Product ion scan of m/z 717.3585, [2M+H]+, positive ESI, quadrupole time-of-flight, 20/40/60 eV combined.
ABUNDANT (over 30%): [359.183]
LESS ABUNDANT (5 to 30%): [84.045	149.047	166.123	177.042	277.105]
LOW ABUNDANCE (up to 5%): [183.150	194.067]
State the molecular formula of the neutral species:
C17H22N6O3
Annotated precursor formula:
C34H45N12O6+
Q: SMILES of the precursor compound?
O=C(Cn1ncn2nccc2c1=O)NC1CC(=O)N(C2CCCCC2)C1
